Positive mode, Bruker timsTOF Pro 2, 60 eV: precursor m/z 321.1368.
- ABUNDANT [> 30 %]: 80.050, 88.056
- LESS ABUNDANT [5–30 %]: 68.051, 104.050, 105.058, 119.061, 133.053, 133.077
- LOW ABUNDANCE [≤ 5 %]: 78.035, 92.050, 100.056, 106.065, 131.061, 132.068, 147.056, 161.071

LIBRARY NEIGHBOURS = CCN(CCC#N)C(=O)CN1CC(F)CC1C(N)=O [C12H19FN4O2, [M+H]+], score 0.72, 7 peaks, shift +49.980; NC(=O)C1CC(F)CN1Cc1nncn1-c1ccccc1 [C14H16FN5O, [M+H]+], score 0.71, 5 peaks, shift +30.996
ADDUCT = [M+H]+
FORMULA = C15H17FN4O3
FRAGMENTS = 133.077 C5H10FN2O+; 131.061 C5H8FN2O+; 119.061 C4H8FN2O+; 106.065 C7H8N+; 104.050 C4H7FNO+; 88.056 C4H7FN+; 68.051 C4H6N+
SMILES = C(N)(=O)C1CC(F)CN1CC(=O)N1CC(=O)Nc2ccccc21
